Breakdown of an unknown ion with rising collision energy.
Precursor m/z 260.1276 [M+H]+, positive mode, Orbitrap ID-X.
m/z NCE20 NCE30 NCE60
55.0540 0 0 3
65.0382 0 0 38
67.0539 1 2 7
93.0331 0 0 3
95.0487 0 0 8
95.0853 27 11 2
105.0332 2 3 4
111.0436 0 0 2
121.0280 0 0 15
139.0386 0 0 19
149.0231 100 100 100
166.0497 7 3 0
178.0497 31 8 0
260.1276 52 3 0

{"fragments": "178.0497 C9H8NO3+, 149.0231 C8H5O3+, 121.0280 C7H5O2+, 95.0853 C7H11+, 65.0382 C5H5+", "formula": "C15H17NO3", "smiles": "C1(C)(C)C2CN(C(=O)c3ccc(C(=O)O)cc3)CC21"}
